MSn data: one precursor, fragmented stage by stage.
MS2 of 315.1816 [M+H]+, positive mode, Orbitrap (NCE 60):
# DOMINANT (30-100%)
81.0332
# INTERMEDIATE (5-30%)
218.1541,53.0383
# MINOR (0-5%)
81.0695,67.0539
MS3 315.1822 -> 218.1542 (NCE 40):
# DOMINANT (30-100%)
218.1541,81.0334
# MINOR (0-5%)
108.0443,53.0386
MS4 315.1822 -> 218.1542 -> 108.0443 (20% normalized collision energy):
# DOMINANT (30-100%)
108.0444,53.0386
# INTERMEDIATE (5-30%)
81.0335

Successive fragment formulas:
C17H23N4O2+ -(C3H3N3O)-> C14H20NO+ -(C8H14)-> C6H6NO+
What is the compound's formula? C17H22N4O2
Deduced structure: O=C(c1ccc(Cn2ccnn2)o1)N1CCC2(CCCC2)CC1
